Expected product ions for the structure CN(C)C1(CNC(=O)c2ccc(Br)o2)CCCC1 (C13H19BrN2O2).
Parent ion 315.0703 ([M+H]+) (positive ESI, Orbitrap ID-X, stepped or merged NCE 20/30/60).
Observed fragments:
# tall (> 30 %)
172.9232 270.0128 315.0708 81.0696 201.9498 46.0651
# medium (5–30 %)
189.9497 79.0539
# short (≤ 5 %)
116.9332
